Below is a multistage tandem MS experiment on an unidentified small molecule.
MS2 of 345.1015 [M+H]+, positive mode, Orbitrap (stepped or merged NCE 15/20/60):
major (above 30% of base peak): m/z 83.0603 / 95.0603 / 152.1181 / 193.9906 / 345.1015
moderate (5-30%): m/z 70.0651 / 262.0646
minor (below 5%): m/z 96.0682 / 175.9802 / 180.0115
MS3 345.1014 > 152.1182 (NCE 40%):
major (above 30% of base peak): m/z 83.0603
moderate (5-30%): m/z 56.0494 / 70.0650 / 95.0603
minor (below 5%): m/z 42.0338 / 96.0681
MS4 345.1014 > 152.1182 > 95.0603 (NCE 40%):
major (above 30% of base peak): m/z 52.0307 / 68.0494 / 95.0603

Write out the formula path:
C16H17N4O3S+ -(C8H3NO3S)-> C8H14N3+ -(C3H7N)-> C5H7N2+
formula: C16H16N4O3S
smiles: Cn1nccc1CN(C(=O)c1cc2scc(C(=O)O)c2[nH]1)C1CC1
